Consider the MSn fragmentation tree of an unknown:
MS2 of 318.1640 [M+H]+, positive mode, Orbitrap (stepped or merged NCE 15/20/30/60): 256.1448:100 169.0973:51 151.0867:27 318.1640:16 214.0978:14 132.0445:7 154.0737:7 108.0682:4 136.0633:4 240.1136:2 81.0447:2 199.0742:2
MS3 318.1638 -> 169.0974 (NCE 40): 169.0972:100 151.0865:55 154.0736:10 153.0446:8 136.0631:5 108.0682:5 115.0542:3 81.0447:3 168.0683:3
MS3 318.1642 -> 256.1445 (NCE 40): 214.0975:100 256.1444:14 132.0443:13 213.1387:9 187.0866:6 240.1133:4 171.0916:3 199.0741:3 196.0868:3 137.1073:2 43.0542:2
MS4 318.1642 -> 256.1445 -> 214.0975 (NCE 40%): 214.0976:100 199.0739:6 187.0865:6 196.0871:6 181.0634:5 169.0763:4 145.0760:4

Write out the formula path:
C17H24N3OS+ -(C2H6S)-> C15H18N3O+ -(C3H6)-> C12H12N3O+
Best-fit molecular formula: C17H23N3OS. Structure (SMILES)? CCSCc1cccc(NC(=O)c2cc(C(C)C)n(C)n2)c1.
